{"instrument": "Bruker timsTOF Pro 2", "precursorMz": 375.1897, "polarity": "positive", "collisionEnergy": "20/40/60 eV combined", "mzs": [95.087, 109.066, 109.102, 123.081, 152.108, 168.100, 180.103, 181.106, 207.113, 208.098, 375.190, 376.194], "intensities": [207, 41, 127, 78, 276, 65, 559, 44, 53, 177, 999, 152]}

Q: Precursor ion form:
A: [M+H]+
Q: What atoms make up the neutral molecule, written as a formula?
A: C18H25F3N2O3
Q: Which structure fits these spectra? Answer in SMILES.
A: O=C(CN1C(=O)CC2(CCCCC2)C1=O)NC1CCCC(C(F)(F)F)C1
Q: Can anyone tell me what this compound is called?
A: 2-{1,3-dioxo-2-azaspiro[4.5]decan-2-yl}-N-[3-(trifluoromethyl)cyclohexyl]acetamide
